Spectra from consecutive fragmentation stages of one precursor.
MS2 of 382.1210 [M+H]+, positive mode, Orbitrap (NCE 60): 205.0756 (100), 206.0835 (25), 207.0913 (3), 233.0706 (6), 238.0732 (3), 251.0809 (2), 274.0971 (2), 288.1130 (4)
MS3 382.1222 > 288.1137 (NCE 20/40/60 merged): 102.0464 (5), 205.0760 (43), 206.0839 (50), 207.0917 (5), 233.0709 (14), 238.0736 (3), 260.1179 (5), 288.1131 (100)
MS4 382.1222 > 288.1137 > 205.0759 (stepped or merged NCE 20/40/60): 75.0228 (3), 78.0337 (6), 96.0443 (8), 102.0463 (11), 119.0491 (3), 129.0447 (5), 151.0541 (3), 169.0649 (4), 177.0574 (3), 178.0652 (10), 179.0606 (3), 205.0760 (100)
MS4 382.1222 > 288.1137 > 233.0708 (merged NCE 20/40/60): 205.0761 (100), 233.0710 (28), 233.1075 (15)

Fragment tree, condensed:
C20H20N3O3S+ -(C2H6O2S)-> C18H14N3O+ -(C4H5NO)-> C14H9N2+
C20H20N3O3S+ -(C2H6O2S)-> C18H14N3O+ -(C3H5N)-> C15H9N2O+
Q: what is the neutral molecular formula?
C20H19N3O3S
Propose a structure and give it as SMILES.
S(C)CCC(NC(=O)c1cc(-c2ccccn2)nc2ccccc12)C(=O)O
